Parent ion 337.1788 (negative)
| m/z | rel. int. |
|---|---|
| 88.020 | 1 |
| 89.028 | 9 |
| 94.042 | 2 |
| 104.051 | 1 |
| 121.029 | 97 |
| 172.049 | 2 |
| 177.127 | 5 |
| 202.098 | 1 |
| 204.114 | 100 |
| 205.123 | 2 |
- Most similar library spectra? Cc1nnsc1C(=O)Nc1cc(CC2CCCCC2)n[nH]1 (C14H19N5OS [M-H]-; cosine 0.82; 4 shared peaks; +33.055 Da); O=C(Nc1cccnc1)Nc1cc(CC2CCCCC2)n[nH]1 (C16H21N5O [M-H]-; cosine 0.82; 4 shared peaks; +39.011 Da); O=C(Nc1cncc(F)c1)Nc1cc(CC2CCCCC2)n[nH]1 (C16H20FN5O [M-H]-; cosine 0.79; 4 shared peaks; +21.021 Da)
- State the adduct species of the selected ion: [M-H]-
- Formulas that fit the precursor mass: C20H25F3O (+1.0 ppm), C18H22N6O (+1.7 ppm), C18H30N2S2 (+3.1 ppm); 36 CHNOPSFCl formulas within 10 ppm
- Best-fit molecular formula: C18H22N6O
- Which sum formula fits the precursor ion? C18H21N6O-
- SMILES: Cn1nnc2ccc(C(=O)Nc3cc(CC4CCCCC4)n[nH]3)cc21
- Instrument: Bruker timsTOF Pro 2
- CE: 60 eV
- CCS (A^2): 195.4
